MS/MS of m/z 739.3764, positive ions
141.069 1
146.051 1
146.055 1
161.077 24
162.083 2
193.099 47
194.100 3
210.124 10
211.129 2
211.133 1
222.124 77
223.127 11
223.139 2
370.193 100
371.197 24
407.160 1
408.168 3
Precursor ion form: [2M+H]+
What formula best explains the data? C21H24FN3O2
Moieties: amide, benzene ring, pyrazole, aryl fluoride
Tentative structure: c12c(c(C(=O)N3CC=C(c4ccccc4F)CC3)nn1C)CC(C)OC2C
MS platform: Bruker timsTOF Pro 2
CE: 40 eV
CCS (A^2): 272.5
